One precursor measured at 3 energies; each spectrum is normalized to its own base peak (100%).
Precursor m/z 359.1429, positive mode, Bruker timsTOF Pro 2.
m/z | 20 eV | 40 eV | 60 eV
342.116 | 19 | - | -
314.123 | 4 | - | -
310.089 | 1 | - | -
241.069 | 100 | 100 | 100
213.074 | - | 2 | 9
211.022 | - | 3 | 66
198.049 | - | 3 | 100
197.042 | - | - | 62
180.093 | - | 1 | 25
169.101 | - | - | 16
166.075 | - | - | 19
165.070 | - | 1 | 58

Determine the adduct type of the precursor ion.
[M+H]+
Which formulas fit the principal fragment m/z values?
342.116 C19H20NO3S+, 241.069 C15H13OS+, 198.049 C13H10S+, 197.042 C13H9S+
What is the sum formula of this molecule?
C19H22N2O3S
Please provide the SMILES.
s1c(C(=O)NC(COC)C(N)=O)cc2c1-c1ccccc1C(C)(C)C2
Which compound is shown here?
2-({5,5-dimethyl-4H,5H-naphtho[1,2-b]thiophen-2-yl}formamido)-3-methoxypropanamide
